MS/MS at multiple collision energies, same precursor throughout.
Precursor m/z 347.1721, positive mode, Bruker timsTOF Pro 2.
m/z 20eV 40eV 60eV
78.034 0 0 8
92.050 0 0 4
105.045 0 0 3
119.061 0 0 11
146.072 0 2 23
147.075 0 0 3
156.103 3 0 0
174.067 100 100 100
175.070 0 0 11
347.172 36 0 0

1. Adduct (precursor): [M+H]+
2. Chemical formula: C17H22N4O4
3. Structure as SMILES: COCC1(C(=O)O)CCCN(C(=O)c2cnn3c(C)cc(C)nc23)C1
